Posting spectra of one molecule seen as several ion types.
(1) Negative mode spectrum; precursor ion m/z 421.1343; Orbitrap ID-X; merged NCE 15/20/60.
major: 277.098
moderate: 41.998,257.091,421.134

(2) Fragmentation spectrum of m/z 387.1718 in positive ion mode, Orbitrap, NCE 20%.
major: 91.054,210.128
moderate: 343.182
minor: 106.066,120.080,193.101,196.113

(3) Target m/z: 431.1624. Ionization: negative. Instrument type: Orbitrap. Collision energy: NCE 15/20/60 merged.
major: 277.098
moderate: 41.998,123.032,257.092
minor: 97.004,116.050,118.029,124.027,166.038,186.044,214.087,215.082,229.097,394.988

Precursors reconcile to 386.1649 from 421.1343 as [M+Cl]-, 386.1645 from 387.1718 as [M+H]+, 386.1642 from 431.1624 as [M+HCOO]-.
- So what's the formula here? C21H23FN2O4
- What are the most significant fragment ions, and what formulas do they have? from the [M+HCOO]- precursor, 277.098 C17H13N2O2-; 257.092 C14H13N2O3-; 123.032 C6H5NO2-; 116.050 C8H6N-; 41.998 CNO-
- Structure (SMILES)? CC(NC(=O)C(Cc1ccccc1)NC(=O)OCc1ccccc1)C(=O)CF
